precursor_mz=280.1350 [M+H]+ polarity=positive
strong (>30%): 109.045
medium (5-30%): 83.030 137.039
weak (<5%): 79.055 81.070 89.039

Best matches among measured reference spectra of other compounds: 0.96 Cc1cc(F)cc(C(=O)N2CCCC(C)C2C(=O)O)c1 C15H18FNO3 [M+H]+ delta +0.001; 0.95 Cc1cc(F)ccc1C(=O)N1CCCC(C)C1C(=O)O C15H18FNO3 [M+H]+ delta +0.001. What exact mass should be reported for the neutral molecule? 279.1271. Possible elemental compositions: C12H19F2NO4 (-1.8 ppm), C15H18FNO3 (+2.3 ppm), C10H22ClN5S (-2.6 ppm), C13H15F2N5 (-6.6 ppm); 18 CHNOPSFCl formulas within 10 ppm. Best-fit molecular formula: C15H18FNO3. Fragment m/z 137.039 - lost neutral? C7H13NO2. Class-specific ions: 109.045 = fluorobenzyl. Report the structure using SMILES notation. Cc1c(F)cccc1C(=O)N1CCC(CC(=O)O)CC1. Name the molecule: 2-[1-(3-fluoro-2-methylbenzoyl)piperidin-4-yl]acetic acid. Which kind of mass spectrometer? Bruker timsTOF Pro 2. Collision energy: 60 eV. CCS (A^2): 162.9.
